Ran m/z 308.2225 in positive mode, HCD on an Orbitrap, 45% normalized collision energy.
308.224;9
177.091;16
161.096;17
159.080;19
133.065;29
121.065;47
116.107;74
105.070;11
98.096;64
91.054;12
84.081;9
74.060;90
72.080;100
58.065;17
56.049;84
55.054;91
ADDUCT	[M+H]+
CANDIDATE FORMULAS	C18H29NO3 (+1.6 ppm), C16H31F2NS (+2.3 ppm), C12H30N5O2P (+4.9 ppm); 6 CHNOPSFCl formulas within 5 ppm
FORMULA	C18H29NO3
FRAGMENTS	116.107 C6H14NO+; 74.060 C3H8NO+; 72.080 C4H10N+; 56.049 C3H6N+; 55.054 C4H7+
SMILES	CC(C)NCC(O)COc1ccc(CCOCC2CC2)cc1
NAME	Levobetaxolol
